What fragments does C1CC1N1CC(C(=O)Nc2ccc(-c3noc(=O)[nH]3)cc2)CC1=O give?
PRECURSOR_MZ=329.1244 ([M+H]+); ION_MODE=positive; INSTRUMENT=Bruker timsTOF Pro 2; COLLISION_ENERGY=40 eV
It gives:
Product m/z	RA	Ion
70.065	80	C4H8N+
77.038	15	C6H5+
81.070	12	C6H9+
95.049	12	C6H7O+
96.081	27	C6H10N+
107.061	16	C6H7N2+
117.046	10	C7H5N2+
124.077	9	C7H10NO+
133.041	18	C7H5N2O+
158.061	24	C10H8NO+
173.071	58	C10H9N2O+
176.046	100	C8H6N3O2+
178.061	17	C8H8N3O2+
190.061	36	C9H8N3O2+
204.041	36	C9H6N3O3+
272.065	18
